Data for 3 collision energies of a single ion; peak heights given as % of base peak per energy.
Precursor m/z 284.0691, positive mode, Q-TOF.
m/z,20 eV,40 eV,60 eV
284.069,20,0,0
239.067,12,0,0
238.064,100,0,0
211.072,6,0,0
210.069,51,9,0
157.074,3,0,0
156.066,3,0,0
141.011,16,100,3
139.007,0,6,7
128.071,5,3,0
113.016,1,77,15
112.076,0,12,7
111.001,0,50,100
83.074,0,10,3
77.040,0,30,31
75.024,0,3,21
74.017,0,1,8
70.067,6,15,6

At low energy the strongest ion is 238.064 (C12H13ClNO2+), but at high energy 111.001 (C6H4Cl+) outgrows it.
1. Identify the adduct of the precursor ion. [M+H]+
2. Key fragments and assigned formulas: 238.064 C12H13ClNO2+, 210.069 C11H13ClNO+, 141.011 C7H6ClO+, 113.016 C6H6Cl+, 112.076 C6H10NO+, 111.001 C6H4Cl+, 83.074 C5H9N+, 77.040 C6H5+
3. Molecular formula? C13H14ClNO4
4. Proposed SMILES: O=C(O)C1CCCN1C(=O)COc1ccccc1Cl
